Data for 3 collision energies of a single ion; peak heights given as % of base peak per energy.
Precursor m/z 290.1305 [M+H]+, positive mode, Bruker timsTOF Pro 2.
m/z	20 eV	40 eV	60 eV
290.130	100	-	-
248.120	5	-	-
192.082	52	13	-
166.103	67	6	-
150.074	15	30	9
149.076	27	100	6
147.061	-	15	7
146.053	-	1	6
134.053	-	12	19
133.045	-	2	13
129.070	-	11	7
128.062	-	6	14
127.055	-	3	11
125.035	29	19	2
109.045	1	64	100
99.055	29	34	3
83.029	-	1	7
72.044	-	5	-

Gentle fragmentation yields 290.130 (C15H17FN3O2+) as the main ion, while stronger fragmentation makes 109.045 (C7H6F+) the main ion.
{"formula": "C15H16FN3O2", "smiles": "Cc1cc(NC(=O)N2CCc3cccc(F)c3C2C)no1", "name": "8-fluoro-1-methyl-N-(5-methyl-1,2-oxazol-3-yl)-1,2,3,4-tetrahydroisoquinoline-2-carboxamide"}
